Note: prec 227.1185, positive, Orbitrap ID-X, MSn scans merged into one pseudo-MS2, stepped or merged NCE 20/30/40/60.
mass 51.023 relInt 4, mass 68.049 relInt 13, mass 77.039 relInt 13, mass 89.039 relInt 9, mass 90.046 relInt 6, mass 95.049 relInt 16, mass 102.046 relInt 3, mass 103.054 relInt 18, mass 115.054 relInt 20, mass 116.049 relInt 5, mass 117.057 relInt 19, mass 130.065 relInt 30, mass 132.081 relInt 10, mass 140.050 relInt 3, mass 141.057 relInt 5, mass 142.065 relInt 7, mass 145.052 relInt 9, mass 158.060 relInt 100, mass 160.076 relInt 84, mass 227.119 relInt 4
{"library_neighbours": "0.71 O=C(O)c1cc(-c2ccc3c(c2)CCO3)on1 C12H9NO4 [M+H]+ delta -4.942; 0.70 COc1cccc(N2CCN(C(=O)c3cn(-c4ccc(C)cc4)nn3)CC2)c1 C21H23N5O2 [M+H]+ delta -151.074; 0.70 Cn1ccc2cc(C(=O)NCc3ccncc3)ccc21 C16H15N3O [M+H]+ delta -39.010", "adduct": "[M+H]+", "candidate_formulas": "C6H16ClFN6 (+1.4 ppm), C14H14N2O (+2.7 ppm), C12H19O2P (-4.6 ppm); 4 CHNOPSFCl formulas within 5 ppm", "formula": "C14H14N2O", "fragments": "160.076 C10H10NO+; 158.060 C10H8NO+; 145.052 C9H7NO+; 132.081 C9H10N+; 130.065 C9H8N+; 117.057 C8H7N+; 77.039 C6H5+; 68.049 C4H6N+", "diagnostic_ions": "77.039 = phenyl", "class": "8-hydroxyquinolines", "smiles": "C#CCN(C)Cc1ccc(O)c2ncccc12"}
